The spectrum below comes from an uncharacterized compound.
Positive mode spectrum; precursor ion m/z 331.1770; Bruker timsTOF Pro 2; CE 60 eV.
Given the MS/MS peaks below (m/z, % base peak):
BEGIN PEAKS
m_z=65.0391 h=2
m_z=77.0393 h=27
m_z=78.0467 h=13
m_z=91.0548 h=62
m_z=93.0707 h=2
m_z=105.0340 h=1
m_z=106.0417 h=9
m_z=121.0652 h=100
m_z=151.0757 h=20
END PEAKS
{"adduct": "[M+H]+", "diagnostic_ions": "121.0652 = methoxybenzyl, 91.0548 = benzyl/tropylium, 77.0393 = phenyl", "formula": "C17H22N4O3", "smiles": "COc1ccc(CN(C)C(=O)C2CCc3nncn3C2)c(OC)c1"}
